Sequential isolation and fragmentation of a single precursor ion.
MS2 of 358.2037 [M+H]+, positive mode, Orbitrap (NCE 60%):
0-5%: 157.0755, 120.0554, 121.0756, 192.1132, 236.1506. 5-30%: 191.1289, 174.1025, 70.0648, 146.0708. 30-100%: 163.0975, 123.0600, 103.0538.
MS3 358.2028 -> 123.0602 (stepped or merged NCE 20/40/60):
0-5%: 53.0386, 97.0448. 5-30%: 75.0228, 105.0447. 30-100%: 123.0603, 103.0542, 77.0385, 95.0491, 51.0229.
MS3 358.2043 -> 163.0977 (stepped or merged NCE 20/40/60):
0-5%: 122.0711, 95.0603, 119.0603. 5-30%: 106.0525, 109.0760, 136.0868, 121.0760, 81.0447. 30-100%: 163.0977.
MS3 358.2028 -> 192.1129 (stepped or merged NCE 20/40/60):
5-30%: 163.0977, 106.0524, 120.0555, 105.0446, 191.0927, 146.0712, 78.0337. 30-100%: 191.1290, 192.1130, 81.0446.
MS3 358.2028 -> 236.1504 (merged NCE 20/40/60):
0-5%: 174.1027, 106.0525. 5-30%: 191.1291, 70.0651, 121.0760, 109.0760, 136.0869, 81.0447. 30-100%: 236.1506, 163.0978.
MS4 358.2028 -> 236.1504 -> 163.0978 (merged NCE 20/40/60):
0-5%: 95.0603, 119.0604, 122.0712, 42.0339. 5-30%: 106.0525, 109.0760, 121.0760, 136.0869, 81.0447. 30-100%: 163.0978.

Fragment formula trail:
C19H25FN5O+ -(C11H17N5O)-> C8H8F+
C19H25FN5O+ -(C11H14FNO)-> C8H11N4+
C19H25FN5O+ -(C9H11FN2)-> C10H14N3O+
C19H25FN5O+ -(C8H7F)-> C11H18N5O+ -(C3H7NO)-> C8H11N4+
Determine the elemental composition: C19H24FN5O
Q: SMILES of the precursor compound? Cc1nc(C(N)=O)nc(N2CCC(NC(C)c3ccccc3F)C2)c1C
Which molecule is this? 4-[(3R)-3-{[1-(2-fluorophenyl)ethyl]amino}pyrrolidin-1-yl]-5,6-dimethylpyrimidine-2-carboxamide
